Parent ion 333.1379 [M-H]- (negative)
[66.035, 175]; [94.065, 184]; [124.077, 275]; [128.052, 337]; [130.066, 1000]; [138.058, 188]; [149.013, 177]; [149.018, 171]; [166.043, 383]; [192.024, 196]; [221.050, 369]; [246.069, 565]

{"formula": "C18H23ClN2O2", "fragments": "246.069 C14H13ClNO-; 166.043 C9H9ClN-; 130.066 C9H8N-", "rdbe": "8", "smiles": "CC(=O)NC(CC1CCC1)C(=O)NC1CC1c1cccc(Cl)c1", "instrument": "Bruker timsTOF Pro 2", "collision_energy": "60 eV", "ccs": "186.2"}
